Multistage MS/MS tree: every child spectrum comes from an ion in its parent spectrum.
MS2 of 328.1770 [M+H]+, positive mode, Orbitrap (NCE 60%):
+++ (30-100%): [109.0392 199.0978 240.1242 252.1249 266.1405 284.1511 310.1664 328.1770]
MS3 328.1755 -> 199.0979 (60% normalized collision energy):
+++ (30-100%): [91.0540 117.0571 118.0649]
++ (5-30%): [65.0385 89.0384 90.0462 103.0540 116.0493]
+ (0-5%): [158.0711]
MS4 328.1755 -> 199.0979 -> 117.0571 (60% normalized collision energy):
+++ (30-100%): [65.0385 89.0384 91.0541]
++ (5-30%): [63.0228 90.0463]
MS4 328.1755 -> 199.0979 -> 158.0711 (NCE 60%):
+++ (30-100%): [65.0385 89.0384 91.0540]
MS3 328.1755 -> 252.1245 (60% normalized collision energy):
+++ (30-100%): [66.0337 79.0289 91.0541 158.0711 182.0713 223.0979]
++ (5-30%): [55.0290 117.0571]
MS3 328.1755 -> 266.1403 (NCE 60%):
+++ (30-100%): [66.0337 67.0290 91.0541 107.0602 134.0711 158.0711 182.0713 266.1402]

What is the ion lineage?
C17H22N5O2+ -(C3H8O2)-> C14H14N5+
C17H22N5O2+ -(C2H6O2)-> C15H16N5+
formula: C17H21N5O2
name: 2-[(2-HYDROXYETHYL)[5-METHYL-2-(3-METHYLPHENYL)-[1,2,4]TRIAZOLO[1,5-A]PYRIMIDIN-7-YL]AMINO]ETHAN-1-OL
smiles: Cc1cccc(-c2nc3nc(C)cc(N(CCO)CCO)n3n2)c1
